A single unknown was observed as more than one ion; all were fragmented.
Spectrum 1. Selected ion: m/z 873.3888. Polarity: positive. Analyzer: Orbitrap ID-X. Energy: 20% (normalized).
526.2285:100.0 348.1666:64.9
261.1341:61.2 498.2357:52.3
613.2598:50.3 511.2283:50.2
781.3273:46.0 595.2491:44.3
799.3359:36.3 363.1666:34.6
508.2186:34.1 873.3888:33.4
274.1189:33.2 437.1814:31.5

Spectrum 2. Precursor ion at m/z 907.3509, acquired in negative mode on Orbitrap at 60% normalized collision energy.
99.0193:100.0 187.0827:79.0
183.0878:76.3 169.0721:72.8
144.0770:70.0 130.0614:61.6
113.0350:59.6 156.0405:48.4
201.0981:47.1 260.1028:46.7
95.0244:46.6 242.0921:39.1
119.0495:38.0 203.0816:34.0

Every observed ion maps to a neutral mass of 872.3815 from 873.3888 as [M+H]+; 872.3815 from 907.3509 as [M+Cl]-.
{"formula": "C42H52N10O11", "fragments": "from the [M+H]+ precursor, 781.3273 C35H45N10O11+, 508.2186 C26H30N5O6+, 363.1666 C17H23N4O5+, 348.1666 C16H22N5O4+, 261.1341 C13H17N4O2+", "name": "Leucokinin VIII", "smiles": "CC(NC(=O)CN)C(=O)NC(CO)C(=O)NC(Cc1ccccc1)C(=O)NC(Cc1ccc(O)cc1)C(=O)NC(CO)C(=O)NC(Cc1c[nH]c2ccccc12)C(=O)NCC(N)=O"}
